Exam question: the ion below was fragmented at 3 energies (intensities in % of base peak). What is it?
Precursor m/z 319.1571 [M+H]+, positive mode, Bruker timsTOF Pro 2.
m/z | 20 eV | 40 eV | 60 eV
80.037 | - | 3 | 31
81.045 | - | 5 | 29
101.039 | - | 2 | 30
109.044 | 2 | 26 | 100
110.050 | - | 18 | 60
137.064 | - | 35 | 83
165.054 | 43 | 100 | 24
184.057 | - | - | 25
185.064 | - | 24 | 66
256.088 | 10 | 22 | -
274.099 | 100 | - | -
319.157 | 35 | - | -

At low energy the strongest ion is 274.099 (C14H13FN3O2+), but at high energy 109.044 (C7H6F+) outgrows it.
Chemical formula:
C16H19FN4O2
Any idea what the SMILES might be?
c1cc(OC)nnc1C(=O)NCc1ccc(CN(C)C)c(F)c1
